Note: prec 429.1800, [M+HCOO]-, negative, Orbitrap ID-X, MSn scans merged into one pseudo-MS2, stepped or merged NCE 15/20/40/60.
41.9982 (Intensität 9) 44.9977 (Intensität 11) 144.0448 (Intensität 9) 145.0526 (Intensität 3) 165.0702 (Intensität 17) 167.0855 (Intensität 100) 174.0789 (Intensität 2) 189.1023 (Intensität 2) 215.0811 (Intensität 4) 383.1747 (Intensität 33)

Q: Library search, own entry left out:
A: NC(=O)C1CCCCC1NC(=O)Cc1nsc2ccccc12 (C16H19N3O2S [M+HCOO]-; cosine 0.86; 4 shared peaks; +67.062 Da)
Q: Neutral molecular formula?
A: C25H24N2O2
Q: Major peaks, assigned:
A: 383.1747 C25H23N2O2-; 167.0855 C13H11-; 165.0702 C13H9-; 144.0448 C9H6NO-; 41.9982 CNO-
Q: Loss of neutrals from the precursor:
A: CH2O2 (formic acid from the adduct) to 383.1747
Q: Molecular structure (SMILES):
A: COc1ccc2[nH]cc(CCNC(=O)C(c3ccccc3)c3ccccc3)c2c1
